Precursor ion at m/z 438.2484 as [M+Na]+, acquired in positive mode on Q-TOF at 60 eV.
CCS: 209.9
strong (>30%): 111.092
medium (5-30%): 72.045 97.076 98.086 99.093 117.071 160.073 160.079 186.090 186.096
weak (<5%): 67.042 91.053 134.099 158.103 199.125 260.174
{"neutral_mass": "415.2583", "formula": "C22H33N5O3", "fragments": "186.090 C12H12NO+, 111.092 C6H11N2+, 99.093 C5H11N2+, 98.086 C5H10N2+, 97.076 C5H9N2+", "smiles": "Cc1cccc(NC(=O)CN2CCN(CC(=O)NC(=O)NC3CCCC3)CC2)c1C"}
